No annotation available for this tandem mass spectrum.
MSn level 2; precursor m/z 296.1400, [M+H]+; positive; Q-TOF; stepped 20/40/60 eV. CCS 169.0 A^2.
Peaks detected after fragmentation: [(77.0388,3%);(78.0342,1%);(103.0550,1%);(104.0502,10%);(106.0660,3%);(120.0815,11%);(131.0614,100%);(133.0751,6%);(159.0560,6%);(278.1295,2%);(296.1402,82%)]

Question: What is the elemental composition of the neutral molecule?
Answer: C17H17N3O2
Question: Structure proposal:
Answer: O=C(Cc1c[nH]c2ncccc12)Nc1ccc(CCO)cc1
